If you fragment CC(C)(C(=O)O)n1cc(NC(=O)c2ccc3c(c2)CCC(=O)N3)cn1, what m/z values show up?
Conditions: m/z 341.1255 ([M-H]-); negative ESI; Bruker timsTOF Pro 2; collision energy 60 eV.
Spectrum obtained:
108.0202 ... 248 / 131.0373 ... 115 / 143.0368 ... 139 / 144.0455 ... 853 / 145.0531 ... 1000 / 146.0606 ... 723 / 171.0558 ... 337 / 213.0673 ... 127
CCS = 178.0
